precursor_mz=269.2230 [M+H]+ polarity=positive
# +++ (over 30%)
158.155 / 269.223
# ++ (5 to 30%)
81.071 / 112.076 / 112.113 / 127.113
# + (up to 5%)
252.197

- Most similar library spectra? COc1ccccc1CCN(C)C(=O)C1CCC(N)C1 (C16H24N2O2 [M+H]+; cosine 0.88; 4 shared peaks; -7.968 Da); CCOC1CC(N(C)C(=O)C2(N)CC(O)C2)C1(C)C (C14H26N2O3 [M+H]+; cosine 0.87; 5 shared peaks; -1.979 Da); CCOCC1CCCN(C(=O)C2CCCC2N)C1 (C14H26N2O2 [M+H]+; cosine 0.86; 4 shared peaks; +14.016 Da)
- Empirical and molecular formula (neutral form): C15H28N2O2
- Unsaturation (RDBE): 3
- Elucidated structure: CCOC1CC(N(C)C(=O)C2CCCC2N)C1(C)C
- Which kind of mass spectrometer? Bruker timsTOF Pro 2
- CE: 20 eV
- CCS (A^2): 168.8
